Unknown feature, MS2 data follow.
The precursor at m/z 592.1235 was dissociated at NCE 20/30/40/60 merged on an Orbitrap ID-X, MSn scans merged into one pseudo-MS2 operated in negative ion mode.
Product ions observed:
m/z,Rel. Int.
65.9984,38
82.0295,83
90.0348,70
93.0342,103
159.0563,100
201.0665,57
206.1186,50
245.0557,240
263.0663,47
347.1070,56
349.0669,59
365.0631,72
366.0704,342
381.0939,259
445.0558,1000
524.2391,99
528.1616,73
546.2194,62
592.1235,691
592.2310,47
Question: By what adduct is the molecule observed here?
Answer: [M-H]-
Question: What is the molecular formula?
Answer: C34H27NO5S2
Question: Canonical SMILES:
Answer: COc1ccc(C(=O)c2ccccc2-c2ccc3c(c2)S(=O)(=O)Cc2cc(C(=O)NCc4ccc(C)cc4)sc2-3)cc1
